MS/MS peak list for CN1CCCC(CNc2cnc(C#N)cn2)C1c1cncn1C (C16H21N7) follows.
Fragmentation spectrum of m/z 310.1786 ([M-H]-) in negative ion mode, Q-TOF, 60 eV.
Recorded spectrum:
intense: 117.0204 119.0366 | moderate: 92.0249 | faint: 77.0144 145.0507
Collision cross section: 177.5
